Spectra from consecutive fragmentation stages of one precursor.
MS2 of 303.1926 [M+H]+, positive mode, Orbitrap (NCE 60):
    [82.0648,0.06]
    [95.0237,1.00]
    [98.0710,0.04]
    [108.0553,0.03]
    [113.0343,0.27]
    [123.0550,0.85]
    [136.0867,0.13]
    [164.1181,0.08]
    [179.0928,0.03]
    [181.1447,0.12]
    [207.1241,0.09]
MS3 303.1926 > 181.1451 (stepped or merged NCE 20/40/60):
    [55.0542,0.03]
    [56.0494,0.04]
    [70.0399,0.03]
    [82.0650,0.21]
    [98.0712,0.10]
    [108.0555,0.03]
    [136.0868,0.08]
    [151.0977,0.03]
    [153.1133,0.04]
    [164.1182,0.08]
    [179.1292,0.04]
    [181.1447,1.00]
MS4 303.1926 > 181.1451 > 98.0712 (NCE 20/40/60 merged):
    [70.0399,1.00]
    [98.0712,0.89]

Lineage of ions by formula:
C15H23N6O+ -(C6H6N2O)-> C9H17N4+ -(C5H9N)-> C4H8N3+
{"formula": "C15H22N6O", "name": "1-(1-ETHYL-1H-PYRAZOLE-5-CARBONYL)-4-(4-ETHYL-4H-1,2,4-TRIAZOL-3-YL)PIPERIDINE", "smiles": "CCn1cnnc1C1CCN(C(=O)c2ccnn2CC)CC1"}
